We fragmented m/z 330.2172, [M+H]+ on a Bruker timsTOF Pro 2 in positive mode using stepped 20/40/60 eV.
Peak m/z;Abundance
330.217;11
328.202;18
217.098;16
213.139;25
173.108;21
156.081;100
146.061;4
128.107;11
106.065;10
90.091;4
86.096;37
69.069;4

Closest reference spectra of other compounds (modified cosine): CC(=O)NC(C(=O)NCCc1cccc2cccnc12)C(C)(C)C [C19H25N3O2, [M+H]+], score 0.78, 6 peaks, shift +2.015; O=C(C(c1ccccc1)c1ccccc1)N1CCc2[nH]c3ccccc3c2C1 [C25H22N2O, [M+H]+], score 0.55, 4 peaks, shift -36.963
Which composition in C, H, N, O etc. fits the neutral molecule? C19H27N3O2
Annotate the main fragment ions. 217.098 C12H13N2O2+, 213.139 C14H17N2+, 173.108 C11H13N2+, 156.081 C11H10N+, 86.096 C5H12N+
Double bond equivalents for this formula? 8
Functional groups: amide, alcohol, aniline nitrogen, nitrile, benzene ring
Please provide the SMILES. CCC(CO)NC(=O)Cc1ccc(NC2CCCC(C#N)C2)cc1
Best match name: 2-{4-[(3-cyanocyclohexyl)amino]phenyl}-N-(1-hydroxybutan-2-yl)acetamide
